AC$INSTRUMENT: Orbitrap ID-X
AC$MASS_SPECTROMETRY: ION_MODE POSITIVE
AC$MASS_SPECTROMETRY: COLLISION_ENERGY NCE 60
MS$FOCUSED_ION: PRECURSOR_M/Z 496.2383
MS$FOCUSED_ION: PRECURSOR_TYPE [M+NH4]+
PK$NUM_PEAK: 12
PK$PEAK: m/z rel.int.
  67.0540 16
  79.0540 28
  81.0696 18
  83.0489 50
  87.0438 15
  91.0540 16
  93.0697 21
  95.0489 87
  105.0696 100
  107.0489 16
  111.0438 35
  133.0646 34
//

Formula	C21H34O12
Smiles	CC(C)CC(=O)OC1OC=C(COC2OC(CO)C(O)C(O)C2O)C2CC(O)C(O)(CO)C12
Name	Kanokoside B
